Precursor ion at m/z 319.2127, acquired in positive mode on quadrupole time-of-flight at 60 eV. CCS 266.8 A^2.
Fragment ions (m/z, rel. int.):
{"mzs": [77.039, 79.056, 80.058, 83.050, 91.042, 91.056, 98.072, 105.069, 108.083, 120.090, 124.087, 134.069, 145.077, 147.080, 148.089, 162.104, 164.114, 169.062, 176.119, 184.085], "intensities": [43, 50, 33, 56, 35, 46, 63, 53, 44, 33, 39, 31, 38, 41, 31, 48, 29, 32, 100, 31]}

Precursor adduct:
[M+H]+
Candidate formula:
C17H26N4O2
Annotate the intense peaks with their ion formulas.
176.119 C10H14N3+; 98.072 C4H8N3+; 83.050 C5H7O+
Which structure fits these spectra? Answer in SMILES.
CCc1nnc(C2CC(O)C(CNC(=O)C(C)=C3CCC3)C2)[nH]1
Structure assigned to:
2-cyclobutylidene-N-{[(1R,2R,4S)-4-(5-ethyl-4H-1,2,4-triazol-3-yl)-2-hydroxycyclopentyl]methyl}propanamide
